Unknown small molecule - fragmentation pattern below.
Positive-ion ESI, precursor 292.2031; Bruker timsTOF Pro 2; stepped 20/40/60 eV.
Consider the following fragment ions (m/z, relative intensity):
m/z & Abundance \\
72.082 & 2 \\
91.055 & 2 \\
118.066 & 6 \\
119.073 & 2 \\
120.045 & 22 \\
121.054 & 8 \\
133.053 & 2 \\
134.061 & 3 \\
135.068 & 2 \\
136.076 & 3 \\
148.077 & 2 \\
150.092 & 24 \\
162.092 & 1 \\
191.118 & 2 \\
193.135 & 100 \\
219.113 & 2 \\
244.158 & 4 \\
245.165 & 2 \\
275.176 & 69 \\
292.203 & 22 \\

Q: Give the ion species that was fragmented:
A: [M+H]+
Q: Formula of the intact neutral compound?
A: C16H25N3O2
Q: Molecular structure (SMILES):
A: COc1ccccc1N1CCN(C(=O)C(C)(C)CN)CC1
